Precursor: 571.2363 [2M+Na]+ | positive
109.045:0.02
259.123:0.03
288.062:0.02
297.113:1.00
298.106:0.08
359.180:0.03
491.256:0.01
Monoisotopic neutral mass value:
274.1230
Give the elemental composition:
C14H15FN4O
Give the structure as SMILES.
O=C(c1nc[nH]n1)N1CCC(Cc2ccc(F)cc2)C1
Instrument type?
Bruker timsTOF Pro 2
Collision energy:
60 eV
CCS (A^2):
241.0
